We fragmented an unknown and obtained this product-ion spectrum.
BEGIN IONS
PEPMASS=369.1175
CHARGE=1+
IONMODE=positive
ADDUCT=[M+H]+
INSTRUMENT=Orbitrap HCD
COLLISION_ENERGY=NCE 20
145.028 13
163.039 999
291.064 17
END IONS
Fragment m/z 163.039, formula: C9H7O3+
Mass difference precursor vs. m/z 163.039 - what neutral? C8H14O6
Which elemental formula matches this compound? C17H20O9
What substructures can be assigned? ester, phenol, alcohol, methoxy, benzene ring
Candidate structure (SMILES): COC(=O)C1(O)CC(O)C(O)C(OC(=O)C=Cc2ccc(O)c(O)c2)C1
